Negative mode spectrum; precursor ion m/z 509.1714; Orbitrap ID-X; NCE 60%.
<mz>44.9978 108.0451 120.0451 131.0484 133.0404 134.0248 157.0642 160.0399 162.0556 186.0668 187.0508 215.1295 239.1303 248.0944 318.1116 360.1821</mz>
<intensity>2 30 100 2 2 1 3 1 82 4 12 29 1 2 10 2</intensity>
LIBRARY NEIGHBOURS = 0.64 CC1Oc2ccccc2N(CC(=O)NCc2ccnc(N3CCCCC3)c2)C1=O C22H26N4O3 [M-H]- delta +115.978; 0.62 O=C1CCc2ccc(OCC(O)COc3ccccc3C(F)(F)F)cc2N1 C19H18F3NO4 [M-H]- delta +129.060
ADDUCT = [M+HCOO]-
CANDIDATE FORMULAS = C12H27F6N6O4P (-0.8 ppm), C24H25ClN6O2 (+1.0 ppm), C13H32N6O8S2 (+1.9 ppm), C23H33N2O2PS2 (+2.3 ppm), C18H25F4N6O2P (+4.1 ppm); 135 CHNOPSFCl formulas within 5 ppm
FORMULA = C24H25ClN6O2
CLASS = Piperazines
SMILES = C=CC(=O)Nc1cccc(Oc2nc(Nc3ccc(N4CCN(C)CC4)cc3)ncc2Cl)c1
